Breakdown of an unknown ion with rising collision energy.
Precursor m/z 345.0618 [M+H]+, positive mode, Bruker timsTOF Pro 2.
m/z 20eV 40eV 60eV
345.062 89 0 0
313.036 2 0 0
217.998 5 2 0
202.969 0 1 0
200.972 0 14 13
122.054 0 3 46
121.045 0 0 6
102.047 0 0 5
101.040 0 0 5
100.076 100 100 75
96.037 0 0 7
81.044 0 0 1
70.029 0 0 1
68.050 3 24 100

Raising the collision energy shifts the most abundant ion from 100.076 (C5H10NO+) to 68.050 (C4H6N+).
Question: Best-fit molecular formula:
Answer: C14H18BrFN2O2
Question: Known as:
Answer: (2S,4S)-N-[2-(5-bromo-2-fluorophenyl)ethyl]-4-methoxypyrrolidine-2-carboxamide
Question: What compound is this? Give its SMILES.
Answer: COC1CNC(C(=O)NCCc2cc(Br)ccc2F)C1
